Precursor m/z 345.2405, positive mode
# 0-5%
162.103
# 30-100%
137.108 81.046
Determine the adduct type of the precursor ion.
[M+H]+
Neutral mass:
344.2325
Molecular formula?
C18H28N6O
Precursor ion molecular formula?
C18H29N6O+
Total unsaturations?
8
Write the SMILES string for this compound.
Cc1c(C2CN(Cc3cnn(CC(C)C)c3)CC2C(N)=O)cnn1C
MS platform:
Bruker timsTOF Pro 2
Energy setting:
40 eV
Collision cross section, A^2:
190.7
